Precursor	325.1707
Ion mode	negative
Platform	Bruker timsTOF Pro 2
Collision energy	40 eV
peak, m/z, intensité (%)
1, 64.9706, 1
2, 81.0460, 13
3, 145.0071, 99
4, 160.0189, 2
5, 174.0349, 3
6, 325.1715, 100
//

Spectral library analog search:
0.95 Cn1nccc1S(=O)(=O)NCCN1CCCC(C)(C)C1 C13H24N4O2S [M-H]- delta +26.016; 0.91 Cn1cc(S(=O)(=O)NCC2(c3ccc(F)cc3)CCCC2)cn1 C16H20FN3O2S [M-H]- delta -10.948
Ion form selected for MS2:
[M-H]-
Candidate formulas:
C15H26N4O2S (+1.0 ppm), C17H24F2N2O2 (-8.0 ppm), C12H30N4O2S2 (-9.3 ppm); 29 CHNOPSFCl formulas within 10 ppm
So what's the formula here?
C15H26N4O2S
Annotate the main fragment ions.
145.0071 C4H5N2O2S-, 81.0460 C4H5N2-
Anyone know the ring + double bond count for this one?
5
Q: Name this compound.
N-[(1-cyclohexylpyrrolidin-2-yl)methyl]-1-methyl-1H-pyrazole-5-sulfonamide
SMILES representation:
Cn1nccc1S(=O)(=O)NCC1CCCN1C1CCCCC1
